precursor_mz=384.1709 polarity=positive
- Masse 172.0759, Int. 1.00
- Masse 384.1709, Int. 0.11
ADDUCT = [M+H]+
CANDIDATE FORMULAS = C24H21N3O2 (+0.6 ppm), C16H31ClFN3S2 (+1.1 ppm), C15H27ClFN3O5 (+3.4 ppm), C22H26NO3P (-3.7 ppm); 42 CHNOPSFCl formulas within 5 ppm
FORMULA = C24H21N3O2
SMILES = Cc1ccccc1N(Cc1cc2cccc(C)c2[nH]c1=O)C(=O)c1cccnc1
INSTRUMENT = Orbitrap ID-X
COLLISION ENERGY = NCE 20
